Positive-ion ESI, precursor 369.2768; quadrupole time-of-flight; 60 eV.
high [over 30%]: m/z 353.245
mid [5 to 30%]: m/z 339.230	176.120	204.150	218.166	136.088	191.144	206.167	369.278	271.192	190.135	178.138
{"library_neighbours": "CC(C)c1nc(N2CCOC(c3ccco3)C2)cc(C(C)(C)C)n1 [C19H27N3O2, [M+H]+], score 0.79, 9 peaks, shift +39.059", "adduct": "[M+H]+", "candidate_formulas": "C21H32N6 (+1.8 ppm), C18H36N6S (-7.3 ppm), C20H39F3S (-8.0 ppm), C21H37FN2S (+9.2 ppm); 20 CHNOPSFCl formulas within 10 ppm", "formula": "C21H32N6", "groups": "piperidine; pyrimidine", "smiles": "CC(C)c1nc(N2CCC(c3nncn3C3CC3)CC2)cc(C(C)(C)C)n1"}
